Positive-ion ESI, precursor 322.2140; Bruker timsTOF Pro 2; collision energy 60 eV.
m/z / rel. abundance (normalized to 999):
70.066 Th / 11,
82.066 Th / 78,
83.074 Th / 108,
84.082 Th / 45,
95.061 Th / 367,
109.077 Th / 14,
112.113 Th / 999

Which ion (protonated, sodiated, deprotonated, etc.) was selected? [M+H]+
So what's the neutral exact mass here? 321.2052
What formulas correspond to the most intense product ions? 112.113 C7H14N+, 95.061 C5H7N2+, 84.082 C5H10N+, 83.074 C5H9N+, 82.066 C5H8N+
Top-ranked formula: C17H27N3O3
Candidate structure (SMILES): CCCC1(C(=O)OCC)CCCN1C(=O)CCc1cnn(C)c1
State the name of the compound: ethyl 1-[3-(1-methyl-1H-pyrazol-4-yl)propanoyl]-2-propylpyrrolidine-2-carboxylate
